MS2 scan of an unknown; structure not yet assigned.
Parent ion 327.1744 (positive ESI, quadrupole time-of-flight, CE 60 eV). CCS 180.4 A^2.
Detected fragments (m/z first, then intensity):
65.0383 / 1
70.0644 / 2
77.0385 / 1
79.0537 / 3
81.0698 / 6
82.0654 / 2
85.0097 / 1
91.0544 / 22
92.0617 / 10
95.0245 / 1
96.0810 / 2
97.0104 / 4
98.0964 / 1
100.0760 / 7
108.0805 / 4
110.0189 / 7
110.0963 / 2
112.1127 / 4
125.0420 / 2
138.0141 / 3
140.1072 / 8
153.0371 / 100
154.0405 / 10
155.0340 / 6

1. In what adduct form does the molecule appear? [M+H]+
2. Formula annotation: C16H26N2O3S
3. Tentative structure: CCc1cc(C(=O)NCC(C)(O)CN2CCOCC2)sc1C
